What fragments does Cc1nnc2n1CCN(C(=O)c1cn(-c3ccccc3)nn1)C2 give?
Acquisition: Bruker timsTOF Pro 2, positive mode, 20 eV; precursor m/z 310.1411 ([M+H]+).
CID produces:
>30%:
310.1415 [C15H16N7O+]
5-30%:
137.0828 [C6H9N4+]; 139.0986 [C6H11N4+]; 144.0448; 146.0605; 240.1255; 282.1359
